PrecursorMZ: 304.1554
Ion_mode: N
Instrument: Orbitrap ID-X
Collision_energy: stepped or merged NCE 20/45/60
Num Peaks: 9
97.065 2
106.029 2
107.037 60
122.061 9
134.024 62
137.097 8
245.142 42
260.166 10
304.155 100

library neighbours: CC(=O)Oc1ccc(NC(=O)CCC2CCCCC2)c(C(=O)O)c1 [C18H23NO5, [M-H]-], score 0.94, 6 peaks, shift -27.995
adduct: [M-H]-
formula: C17H23NO4
fragments: 245.142 C15H19NO2-, 134.024 C7H4NO2-, 107.037 C6H5NO-
smiles: OC(=O)C1(C)CCC(C(=O)Nc2ccc(OC)cc2)C1(C)C
